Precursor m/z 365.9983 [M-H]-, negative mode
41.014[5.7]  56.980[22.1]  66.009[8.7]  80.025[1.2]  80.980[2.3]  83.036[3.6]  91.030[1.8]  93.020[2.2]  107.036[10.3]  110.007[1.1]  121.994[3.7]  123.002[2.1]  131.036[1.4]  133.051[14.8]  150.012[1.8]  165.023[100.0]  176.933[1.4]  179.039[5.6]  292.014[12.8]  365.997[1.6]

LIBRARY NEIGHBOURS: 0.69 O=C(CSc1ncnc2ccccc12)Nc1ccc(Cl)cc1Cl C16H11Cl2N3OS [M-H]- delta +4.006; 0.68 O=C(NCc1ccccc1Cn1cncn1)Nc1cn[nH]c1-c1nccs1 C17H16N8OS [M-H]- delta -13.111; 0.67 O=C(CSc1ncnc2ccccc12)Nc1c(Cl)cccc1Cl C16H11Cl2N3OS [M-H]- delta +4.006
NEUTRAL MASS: 367.0061
FORMULA: C14H11Cl2N5OS
SMILES: Cc1cc(SCC(=O)Nc2c(Cl)cccc2Cl)n2cnnc2n1
INSTRUMENT: Orbitrap ID-X, MSn scans merged into one pseudo-MS2
COLLISION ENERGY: NCE 20/30/40/60 merged
